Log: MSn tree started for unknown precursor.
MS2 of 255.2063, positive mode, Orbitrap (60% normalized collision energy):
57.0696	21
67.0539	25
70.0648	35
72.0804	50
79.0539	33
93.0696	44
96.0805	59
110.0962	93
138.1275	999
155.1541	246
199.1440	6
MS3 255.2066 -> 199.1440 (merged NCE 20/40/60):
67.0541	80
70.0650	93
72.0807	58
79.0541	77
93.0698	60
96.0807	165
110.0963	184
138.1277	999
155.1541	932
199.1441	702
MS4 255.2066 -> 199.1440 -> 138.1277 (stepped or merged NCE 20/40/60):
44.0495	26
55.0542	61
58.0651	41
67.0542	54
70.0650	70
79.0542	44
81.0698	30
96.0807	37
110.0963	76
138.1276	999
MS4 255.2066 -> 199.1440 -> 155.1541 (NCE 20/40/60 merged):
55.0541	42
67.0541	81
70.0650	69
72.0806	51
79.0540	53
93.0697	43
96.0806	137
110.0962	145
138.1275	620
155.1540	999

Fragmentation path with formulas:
C14H27N2O2+ -(C4H8)-> C10H19N2O2+ -(CH3NO2)-> C9H16N+
C14H27N2O2+ -(C4H8)-> C10H19N2O2+ -(CO2)-> C9H19N2+
Q: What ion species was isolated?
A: [M+H]+
Q: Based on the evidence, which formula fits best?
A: C14H26N2O2
Q: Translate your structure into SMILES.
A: CC(C)(C)OC(=O)N1CCCCC12CCCNC2
